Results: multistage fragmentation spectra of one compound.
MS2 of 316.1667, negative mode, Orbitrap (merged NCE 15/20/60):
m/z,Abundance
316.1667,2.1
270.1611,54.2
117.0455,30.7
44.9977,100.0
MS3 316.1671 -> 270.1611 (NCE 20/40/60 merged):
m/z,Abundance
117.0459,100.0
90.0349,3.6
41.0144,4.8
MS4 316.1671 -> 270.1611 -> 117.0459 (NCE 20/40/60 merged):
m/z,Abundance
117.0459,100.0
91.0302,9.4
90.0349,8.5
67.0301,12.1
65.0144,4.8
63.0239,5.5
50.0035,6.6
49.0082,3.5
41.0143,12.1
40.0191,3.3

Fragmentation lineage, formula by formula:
C17H22N3O3- -(CH2O2)-> C16H20N3O- -(C9H15NO)-> C7H5N2-
1. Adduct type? [M+HCOO]-
2. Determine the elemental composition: C16H21N3O
3. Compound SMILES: CC1(C)CCC(NC(=O)c2ccc3cncn3c2)CC1
